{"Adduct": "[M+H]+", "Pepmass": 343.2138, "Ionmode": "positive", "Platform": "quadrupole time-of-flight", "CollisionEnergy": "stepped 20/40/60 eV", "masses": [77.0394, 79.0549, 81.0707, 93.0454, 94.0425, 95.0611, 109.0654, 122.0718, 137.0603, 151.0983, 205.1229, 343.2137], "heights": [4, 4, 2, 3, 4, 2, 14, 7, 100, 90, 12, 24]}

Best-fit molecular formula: C19H26N4O2. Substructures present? methoxy; benzene ring; pyrimidine. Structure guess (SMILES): COc1ccc(CNc2nccc(N(C)C)n2)c(OC2CCCC2)c1. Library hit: N2-{[2-(cyclopentyloxy)-4-methoxyphenyl]methyl}-N4,N4-dimethylpyrimidine-2,4-diamine.
